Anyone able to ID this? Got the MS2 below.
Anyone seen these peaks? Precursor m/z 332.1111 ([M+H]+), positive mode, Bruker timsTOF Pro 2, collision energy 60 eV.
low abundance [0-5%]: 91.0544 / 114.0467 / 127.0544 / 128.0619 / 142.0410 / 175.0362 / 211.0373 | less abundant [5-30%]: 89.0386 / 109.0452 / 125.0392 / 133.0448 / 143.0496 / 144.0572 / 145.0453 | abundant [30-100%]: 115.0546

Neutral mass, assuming [M+H]+: 332.1111 - 1.0073 = 331.1038 Da.
64 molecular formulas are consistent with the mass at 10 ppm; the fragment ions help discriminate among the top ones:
C16H12F3N5 -2.0 ppm, 100%
C15H16F3NO4 +2.1 ppm, 100%
C13H13F4N5O -5.4 ppm, 100%
C18H15F2NO3 +5.5 ppm, 100%
Although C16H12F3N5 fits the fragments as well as C15H16F3NO4 does, the formula is C15H16F3NO4 (+2.1 ppm, RDBE 7).
Explained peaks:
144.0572 C10H8O+, loss of C5H9F3NO3
143.0496 C10H7O+, loss of C5H10F3NO3
125.0392 C7H6FO+, loss of C8H11F2NO3
115.0546 C9H7+, loss of C6H10F3NO4
89.0386 C7H5+, loss of C8H12F3NO4
We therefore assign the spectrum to O=C(C1CC1c1ccccc1OC(F)(F)F)N1CC(O)(CO)C1, a compound of formula C15H16F3NO4.
